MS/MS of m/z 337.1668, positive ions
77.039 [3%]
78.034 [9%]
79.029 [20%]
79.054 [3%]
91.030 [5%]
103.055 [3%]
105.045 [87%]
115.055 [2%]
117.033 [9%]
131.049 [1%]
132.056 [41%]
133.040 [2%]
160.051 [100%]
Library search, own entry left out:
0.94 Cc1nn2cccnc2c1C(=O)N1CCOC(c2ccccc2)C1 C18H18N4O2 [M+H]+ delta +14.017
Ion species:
[M+H]+
Monoisotopic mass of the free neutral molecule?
336.1586
Formula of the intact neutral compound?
C19H20N4O2
Determine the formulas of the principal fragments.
160.051 C8H6N3O+; 132.056 C7H6N3+; 117.033 C8H5O+
Indicative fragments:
77.039 = phenyl
Structural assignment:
CCOc1ccc(C2CC2NC(=O)c2c(C)nn3cccnc23)cc1
Instrument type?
Bruker timsTOF Pro 2
Collision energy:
60 eV
Collision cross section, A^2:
187.1
